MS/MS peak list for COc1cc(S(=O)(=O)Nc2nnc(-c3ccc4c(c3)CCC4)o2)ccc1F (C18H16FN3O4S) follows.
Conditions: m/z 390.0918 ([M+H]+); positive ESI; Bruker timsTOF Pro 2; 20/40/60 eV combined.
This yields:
strong (>30%): 390.093 [C18H17FN3O4S+] 201.090 125.040 [C7H6FO+] 200.082 95.030 [C6H4F+] 189.002 [C7H6FO3S+]
medium (5-30%): 158.084 [C10H10N2+] 77.039 [C6H5+]
